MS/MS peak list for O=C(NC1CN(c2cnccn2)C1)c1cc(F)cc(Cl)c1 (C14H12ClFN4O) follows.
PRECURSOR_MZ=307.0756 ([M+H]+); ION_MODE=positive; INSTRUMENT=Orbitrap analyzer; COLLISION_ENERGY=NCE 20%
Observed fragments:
**strong** 134.071 [C7H8N3+] / 307.076 [C14H13ClFN4O+]
**medium** 108.055 [C5H6N3+]
**weak** 152.082 / 156.985 [C7H3ClFO+] / 289.065 [C14H11ClFN4+]
